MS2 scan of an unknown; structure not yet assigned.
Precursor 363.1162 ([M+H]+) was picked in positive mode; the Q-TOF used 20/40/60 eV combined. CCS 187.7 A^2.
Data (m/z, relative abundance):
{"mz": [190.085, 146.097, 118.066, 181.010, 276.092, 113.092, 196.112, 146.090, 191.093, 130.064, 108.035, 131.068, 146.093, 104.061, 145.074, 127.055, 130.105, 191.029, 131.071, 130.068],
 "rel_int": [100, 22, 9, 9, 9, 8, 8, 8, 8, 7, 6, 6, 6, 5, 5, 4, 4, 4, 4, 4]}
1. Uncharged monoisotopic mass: 362.1078
2. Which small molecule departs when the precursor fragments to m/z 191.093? C7H4F2NO2
3. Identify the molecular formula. C18H16F2N2O4
4. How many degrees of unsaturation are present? 11
5. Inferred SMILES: CC(NC(=O)c1c(O)cc(F)cc1F)c1ccc(N2CCOC2=O)cc1
6. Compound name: 2,4-difluoro-6-hydroxy-N-{1-[4-(2-oxo-1,3-oxazolidin-3-yl)phenyl]ethyl}benzamide
